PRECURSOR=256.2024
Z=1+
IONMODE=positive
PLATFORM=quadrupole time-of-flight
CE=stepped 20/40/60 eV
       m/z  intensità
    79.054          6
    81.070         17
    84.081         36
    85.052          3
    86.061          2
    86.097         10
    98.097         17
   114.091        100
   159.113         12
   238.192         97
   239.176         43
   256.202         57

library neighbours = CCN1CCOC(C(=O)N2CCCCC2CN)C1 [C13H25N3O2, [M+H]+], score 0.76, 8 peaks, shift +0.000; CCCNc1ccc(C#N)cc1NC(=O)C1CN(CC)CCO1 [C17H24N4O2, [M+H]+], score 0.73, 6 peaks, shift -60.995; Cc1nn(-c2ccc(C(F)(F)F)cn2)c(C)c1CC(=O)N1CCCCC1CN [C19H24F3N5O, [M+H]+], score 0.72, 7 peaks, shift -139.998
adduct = [M+H]+
candidate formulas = C13H25N3O2 (+1.7 ppm)
formula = C13H25N3O2
fragments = 239.176 C13H23N2O2+; 238.192 C13H24N3O+; 114.091 C6H12NO+; 84.081 C5H10N+; 81.070 C6H9+
neutral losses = H3N (ammonia) to 239.176; H2O (water) to 238.192
smiles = CCN1CCOC(C(=O)NC2CCCCC2N)C1
